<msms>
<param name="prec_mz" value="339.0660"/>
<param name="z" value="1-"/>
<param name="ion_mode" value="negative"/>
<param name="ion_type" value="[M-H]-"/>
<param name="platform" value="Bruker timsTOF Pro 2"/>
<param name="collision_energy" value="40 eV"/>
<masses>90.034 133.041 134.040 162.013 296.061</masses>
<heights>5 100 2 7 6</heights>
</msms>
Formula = C17H13ClN4O2
Fragments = 296.061 C16H11ClN3O-; 162.013 C9H5ClN-; 133.041 C7H5N2O-; 90.034 C6H4N-
Neutral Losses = CHNO (isocyanic acid) to 296.061
Name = N-[3-(carbamoylamino)phenyl]-6-chloroquinoline-8-carboxamide
Smiles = NC(=O)Nc1cccc(NC(=O)c2cc(Cl)cc3cccnc23)c1
